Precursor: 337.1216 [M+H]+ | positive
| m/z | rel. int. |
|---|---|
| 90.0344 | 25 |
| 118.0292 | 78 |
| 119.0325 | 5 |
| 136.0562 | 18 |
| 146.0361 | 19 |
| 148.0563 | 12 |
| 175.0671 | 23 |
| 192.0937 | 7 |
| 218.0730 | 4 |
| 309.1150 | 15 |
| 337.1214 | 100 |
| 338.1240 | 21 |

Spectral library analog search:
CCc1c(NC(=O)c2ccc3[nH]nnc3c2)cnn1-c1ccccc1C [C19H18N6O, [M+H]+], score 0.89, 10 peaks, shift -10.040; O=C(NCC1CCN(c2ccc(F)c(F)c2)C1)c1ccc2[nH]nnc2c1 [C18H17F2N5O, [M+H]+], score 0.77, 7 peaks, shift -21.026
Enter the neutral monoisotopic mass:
336.1135
Q: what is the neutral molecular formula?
C17H13FN6O
Give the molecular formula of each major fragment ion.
218.0730 C11H9FN3O+; 192.0937 C10H11FN3+; 175.0671 C10H8FN2+; 146.0361 C7H4N3O+
Which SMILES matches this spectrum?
Cc1c(NC(=O)c2ccc3[nH]nnc3c2)cnn1-c1ccccc1F
Proper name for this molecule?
N-[1-(2-fluorophenyl)-5-methyl-1H-pyrazol-4-yl]-1H-1,2,3-benzotriazole-5-carboxamide
Instrument:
Bruker timsTOF Pro 2
Collision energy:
20/40/60 eV combined
CCS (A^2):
186.1
